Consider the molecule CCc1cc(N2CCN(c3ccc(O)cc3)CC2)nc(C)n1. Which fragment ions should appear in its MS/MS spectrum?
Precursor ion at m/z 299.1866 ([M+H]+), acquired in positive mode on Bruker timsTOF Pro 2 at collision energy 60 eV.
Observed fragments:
# big peaks
123.091 [C7H11N2+],164.119 [C9H14N3+],137.107 [C8H13N2+],108.068 [C6H8N2+],150.103 [C8H12N3+],106.065 [C7H8N+],97.076,120.045 [C7H6NO+]
CCS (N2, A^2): 180.4
